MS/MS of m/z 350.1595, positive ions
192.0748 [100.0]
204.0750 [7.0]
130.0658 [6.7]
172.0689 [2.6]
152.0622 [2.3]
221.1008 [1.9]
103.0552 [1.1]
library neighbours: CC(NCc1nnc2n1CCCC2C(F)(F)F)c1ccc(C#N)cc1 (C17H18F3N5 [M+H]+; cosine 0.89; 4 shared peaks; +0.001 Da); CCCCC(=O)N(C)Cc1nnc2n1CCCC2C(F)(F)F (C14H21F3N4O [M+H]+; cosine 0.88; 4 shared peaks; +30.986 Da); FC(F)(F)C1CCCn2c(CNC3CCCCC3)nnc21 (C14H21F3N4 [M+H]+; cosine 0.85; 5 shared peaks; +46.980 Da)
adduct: [M+H]+
candidate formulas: C16H25F2NO3S (-0.3 ppm), C17H18F3N5 (+2.3 ppm), C11H20FN7O5 (+3.5 ppm), C12H24F4N3O2P (-5.7 ppm), C12H25F2NO8 (-7.4 ppm); 54 CHNOPSFCl formulas within 10 ppm
formula: C17H18F3N5
fragments: 204.0750 C8H9F3N3+; 192.0748 C7H9F3N3+; 130.0658 C9H8N+
smiles: FC(F)(F)C1CCc2nnc(CNC(C)c3ccc(C#N)cc3)n2C1
instrument: Bruker timsTOF Pro 2
collision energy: 40 eV
ccs: 174.8
